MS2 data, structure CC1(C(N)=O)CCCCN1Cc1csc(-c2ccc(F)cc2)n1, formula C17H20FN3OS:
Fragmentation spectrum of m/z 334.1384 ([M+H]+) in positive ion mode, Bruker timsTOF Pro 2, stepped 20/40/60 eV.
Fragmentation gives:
MAJOR [above 30% of base peak] at m/z 192.028 [C10H7FNS+]; 289.118 [C16H18FN2S+]; 334.139 [C17H21FN3OS+].
MODERATE [5-30%] at m/z 70.995; 122.040.
MINOR [below 5%] at m/z 96.081 [C6H10N+].
CCS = 177.5
